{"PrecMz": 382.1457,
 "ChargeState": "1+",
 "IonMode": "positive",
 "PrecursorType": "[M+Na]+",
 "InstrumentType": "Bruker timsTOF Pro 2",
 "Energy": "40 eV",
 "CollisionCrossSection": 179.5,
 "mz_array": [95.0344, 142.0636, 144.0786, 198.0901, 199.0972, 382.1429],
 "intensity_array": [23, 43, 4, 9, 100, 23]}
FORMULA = C20H25NO3S
SMILES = CC(NC(=O)C(C)S(=O)(=O)CCCc1ccccc1)c1ccccc1
